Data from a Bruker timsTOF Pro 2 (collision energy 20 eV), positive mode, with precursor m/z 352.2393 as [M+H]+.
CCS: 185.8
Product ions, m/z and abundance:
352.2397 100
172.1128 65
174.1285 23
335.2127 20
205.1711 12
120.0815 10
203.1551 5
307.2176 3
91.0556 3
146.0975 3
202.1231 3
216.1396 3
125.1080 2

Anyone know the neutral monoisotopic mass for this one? 351.2311
Looking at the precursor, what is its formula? C22H30N3O+
Key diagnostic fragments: 91.0556 = benzyl/tropylium
State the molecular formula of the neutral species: C22H29N3O
Any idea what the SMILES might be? Cc1ccccc1C(N)C(=O)N(C)C1CCN(Cc2ccccc2)CC1
